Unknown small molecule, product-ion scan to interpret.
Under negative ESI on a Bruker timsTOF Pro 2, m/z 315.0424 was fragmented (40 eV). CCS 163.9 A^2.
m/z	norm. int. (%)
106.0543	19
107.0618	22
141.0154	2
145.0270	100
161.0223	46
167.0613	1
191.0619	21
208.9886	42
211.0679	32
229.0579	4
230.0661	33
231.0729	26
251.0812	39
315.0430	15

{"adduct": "[M-H]-", "fragments": "208.9886 C7H4F3O2S-, 145.0270 C7H4F3-, 107.0618 C6H7N2-", "formula": "C13H11F3N2O2S", "rdbe": "8", "smiles": "Cc1cnccc1NS(=O)(=O)c1ccc(C(F)(F)F)cc1"}
